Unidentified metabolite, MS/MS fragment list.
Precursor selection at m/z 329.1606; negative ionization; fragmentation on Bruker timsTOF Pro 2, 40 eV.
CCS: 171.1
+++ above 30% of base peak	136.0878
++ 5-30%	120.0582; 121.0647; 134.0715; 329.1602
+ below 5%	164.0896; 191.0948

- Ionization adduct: [M-H]-
- What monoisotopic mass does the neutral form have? 330.1667
- What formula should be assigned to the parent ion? C15H20F3N4O-
- Major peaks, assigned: 136.0878 C7H10N3-, 134.0715 C7H8N3-, 121.0647 C8H9O-
- Annotate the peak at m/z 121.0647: C8H9O-
- Seeing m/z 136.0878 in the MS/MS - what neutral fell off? C8H10F3NO
- Elemental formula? C15H21F3N4O
- IHD? 6
- Can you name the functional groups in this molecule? amide; trifluoromethyl
- Structure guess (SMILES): Cn1nnc2c1C(C(=O)NCC1(C(F)(F)F)CCCC1)CCC2
